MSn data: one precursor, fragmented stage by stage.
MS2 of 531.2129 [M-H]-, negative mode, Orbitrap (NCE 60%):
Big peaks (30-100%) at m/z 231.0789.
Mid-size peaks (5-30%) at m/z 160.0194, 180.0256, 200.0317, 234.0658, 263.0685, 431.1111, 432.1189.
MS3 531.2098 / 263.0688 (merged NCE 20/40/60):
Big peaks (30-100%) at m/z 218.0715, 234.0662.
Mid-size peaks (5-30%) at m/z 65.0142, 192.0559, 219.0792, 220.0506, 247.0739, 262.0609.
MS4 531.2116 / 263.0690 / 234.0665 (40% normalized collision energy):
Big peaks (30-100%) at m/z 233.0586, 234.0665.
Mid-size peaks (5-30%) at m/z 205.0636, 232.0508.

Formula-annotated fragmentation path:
C29H26F3N6O-, minus C14H16N6 gives C15H10F3O-, minus CHO gives C14H9F3-
{"formula": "C29H27F3N6O", "smiles": "Cc1ccc(C(=O)Nc2ccc(CN3CCN(C)CC3)c(C(F)(F)F)c2)cc1C#Cc1cnc2[nH]ncc2c1"}
